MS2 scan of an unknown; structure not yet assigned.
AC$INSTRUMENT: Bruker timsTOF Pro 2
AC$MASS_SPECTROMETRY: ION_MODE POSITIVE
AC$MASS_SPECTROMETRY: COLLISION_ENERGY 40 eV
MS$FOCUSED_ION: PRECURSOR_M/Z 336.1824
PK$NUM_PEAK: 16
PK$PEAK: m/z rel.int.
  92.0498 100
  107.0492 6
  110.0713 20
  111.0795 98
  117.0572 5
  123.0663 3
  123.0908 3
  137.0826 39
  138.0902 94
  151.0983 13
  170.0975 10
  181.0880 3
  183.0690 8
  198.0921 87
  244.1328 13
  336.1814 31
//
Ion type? [M+H]+. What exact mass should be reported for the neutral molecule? 335.1746. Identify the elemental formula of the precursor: C19H22N5O+. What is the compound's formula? C19H21N5O. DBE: 12. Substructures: tertiary amine, benzene ring, pyridine. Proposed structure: Cc1nnc2n1CCN(Cc1ccc(OCc3ccccn3)cc1)C2. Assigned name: 2-{[4-({3-methyl-5H,6H,7H,8H-[1,2,4]triazolo[4,3-a]pyrazin-7-yl}methyl)phenoxy]methyl}pyridine.
